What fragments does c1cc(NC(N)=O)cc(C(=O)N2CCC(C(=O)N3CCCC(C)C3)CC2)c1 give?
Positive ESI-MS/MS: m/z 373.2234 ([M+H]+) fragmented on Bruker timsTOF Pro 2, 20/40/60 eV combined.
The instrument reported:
Ion m/z: 92.050,100.112,118.029,146.024,163.051,330.218,373.224
int: 14,16,19,100,97,16,96
assignment: C6H6N+,C6H14N+,C7H4NO+,C8H4NO2+,C8H7N2O2+,C19H28N3O2+,C20H29N4O3+
CCS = 192.5
